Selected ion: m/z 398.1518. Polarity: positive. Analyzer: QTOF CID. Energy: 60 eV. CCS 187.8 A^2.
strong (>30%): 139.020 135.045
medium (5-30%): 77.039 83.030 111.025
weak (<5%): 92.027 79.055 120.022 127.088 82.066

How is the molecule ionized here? [M+H]+. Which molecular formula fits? C21H20FN3O4. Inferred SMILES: COc1ccccc1-c1nc(C2CCN(C(=O)c3ccc(O)cc3F)CC2)no1.
